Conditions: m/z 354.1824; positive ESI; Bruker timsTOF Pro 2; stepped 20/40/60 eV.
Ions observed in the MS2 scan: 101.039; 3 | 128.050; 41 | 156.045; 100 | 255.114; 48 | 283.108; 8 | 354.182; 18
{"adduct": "[M+H]+", "formula": "C20H23N3O3", "smiles": "COC1CC(C(=O)N2CCCC2)N(C(=O)c2cccc3ccncc23)C1"}
